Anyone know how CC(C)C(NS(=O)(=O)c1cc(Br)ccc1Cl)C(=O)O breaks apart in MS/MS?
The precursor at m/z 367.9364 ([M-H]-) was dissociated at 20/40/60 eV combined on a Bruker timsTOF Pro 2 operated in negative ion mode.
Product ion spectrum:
77.9636,6%
78.9193,27%
170.9443,2%
185.9318,6%
186.9331,4%
188.9109,59%
203.9219,5%
233.8967,2%
252.8733,52%
267.8837,69%
303.9637,81%
331.9577,3%
367.9363,100%
Ion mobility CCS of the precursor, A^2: 247.5
